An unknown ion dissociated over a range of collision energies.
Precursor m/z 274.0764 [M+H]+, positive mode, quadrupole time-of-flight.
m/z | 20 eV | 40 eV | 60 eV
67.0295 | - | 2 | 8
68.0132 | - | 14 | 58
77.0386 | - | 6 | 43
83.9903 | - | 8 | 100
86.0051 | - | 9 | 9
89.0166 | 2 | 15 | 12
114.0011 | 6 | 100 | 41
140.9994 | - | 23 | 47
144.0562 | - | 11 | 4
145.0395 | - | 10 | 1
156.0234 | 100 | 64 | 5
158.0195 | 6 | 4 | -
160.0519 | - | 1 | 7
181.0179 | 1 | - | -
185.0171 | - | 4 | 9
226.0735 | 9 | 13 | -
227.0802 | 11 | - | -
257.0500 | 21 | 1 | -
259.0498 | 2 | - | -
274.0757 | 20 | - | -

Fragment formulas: 257.0500 C12H9N4OS+; 227.0802 C11H9N5O+; 226.0735 C11H8N5O+; 145.0395 C8H5N2O+; 77.0386 C6H5+. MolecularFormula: C12H11N5OS. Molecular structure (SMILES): CSc1n[nH]c(N)c1-c1nc(-c2ccccc2)no1.
